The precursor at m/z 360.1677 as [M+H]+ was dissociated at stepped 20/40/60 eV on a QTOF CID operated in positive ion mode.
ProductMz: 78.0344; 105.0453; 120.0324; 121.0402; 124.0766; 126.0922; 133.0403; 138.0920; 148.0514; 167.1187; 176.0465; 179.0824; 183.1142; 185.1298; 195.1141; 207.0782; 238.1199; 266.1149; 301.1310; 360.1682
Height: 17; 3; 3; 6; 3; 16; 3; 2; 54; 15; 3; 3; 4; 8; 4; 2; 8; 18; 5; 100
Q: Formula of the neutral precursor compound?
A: C17H21N5O4
Q: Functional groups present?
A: amide, pyridine, pyrrolidine
Q: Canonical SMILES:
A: CNC(=O)C12CCOCC1CN(C(=O)Cn1nc3ccccn3c1=O)C2
